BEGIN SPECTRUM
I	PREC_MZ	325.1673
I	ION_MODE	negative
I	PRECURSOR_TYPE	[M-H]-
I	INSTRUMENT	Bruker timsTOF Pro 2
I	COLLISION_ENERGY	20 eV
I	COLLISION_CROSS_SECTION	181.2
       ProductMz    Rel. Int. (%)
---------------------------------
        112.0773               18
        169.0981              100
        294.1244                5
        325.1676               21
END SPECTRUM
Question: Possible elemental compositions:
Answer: C18H22N4O2 (+0.9 ppm), C13H25F3N4S (-1.9 ppm), C16H27N2O3P (-4.1 ppm), C12H24F2N4O4 (-6.1 ppm), C16H21F3N4 (+8.4 ppm); 33 CHNOPSFCl formulas within 10 ppm
Question: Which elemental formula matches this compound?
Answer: C18H22N4O2
Question: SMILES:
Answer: CNC(=O)C1(C(=O)N(C)Cc2nc(-c3ccccc3)c[nH]2)CCC1
Question: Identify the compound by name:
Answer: N'1,N1-dimethyl-N1-[(4-phenyl-1H-imidazol-2-yl)methyl]cyclobutane-1,1-dicarboxamide
